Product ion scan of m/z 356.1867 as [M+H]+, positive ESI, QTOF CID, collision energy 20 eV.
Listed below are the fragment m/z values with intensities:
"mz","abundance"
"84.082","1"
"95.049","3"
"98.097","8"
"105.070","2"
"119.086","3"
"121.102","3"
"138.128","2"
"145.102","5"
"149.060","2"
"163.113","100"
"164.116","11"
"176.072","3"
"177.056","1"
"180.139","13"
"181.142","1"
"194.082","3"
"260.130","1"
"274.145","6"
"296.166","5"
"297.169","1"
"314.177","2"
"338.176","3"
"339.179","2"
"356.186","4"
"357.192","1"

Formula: C21H25NO4
Smiles: Cc1ccc(C2CCCCCN2C(=O)CCc2ccc(C(=O)O)cc2)o1
Name: 4-{3-[2-(5-methylfuran-2-yl)azepan-1-yl]-3-oxopropyl}benzoic acid
